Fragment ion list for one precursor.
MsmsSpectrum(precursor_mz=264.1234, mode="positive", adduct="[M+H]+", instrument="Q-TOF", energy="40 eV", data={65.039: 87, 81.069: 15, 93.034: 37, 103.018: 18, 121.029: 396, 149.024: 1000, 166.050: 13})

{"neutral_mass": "263.1158", "formula": "C14H17NO4", "smiles": "CC1(CNC(=O)c2ccc(C(=O)O)cc2)CCOC1"}
